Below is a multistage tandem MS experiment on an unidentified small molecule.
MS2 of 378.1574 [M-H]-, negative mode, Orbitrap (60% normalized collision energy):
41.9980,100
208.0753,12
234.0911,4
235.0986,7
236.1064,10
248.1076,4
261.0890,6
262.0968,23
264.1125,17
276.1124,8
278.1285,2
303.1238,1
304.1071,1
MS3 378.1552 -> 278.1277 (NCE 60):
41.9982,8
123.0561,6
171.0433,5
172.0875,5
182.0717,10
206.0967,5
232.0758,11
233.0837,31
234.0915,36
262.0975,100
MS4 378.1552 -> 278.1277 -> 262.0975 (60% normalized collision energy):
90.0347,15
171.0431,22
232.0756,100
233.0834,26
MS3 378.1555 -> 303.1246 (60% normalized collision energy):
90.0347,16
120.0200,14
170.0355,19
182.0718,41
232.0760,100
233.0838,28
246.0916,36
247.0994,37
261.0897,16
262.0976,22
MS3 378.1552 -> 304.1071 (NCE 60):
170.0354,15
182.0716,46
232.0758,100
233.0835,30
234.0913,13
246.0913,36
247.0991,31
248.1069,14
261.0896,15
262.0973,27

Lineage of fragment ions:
C20H20N5O3- -(C2H5NO2)-> C18H15N4O-
C20H20N5O3- -(C2H6N2O)-> C18H14N3O2-
{"formula": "C20H21N5O3", "smiles": "c1c(C)cccc1-c1cc2n(CC(=O)NC(=O)NC)c3c(c(=O)n2n1)CCC3"}
